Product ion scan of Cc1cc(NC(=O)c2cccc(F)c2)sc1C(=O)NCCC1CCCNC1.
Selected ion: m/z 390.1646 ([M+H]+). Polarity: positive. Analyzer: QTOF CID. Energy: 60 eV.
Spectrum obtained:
# MINOR
75.0230 [C6H3+]
# MODERATE
112.1126 [C7H14N+]
# MAJOR
123.0244 [C7H4FO+] / 95.0296 [C6H4F+]
